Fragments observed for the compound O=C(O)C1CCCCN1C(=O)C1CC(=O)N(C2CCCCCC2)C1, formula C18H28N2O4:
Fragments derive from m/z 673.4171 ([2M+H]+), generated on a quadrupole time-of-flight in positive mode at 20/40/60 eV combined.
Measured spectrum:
minor: [126.129, 184.098, 673.413]
intermediate: [212.093, 223.110]
dominant: [241.119, 337.213]
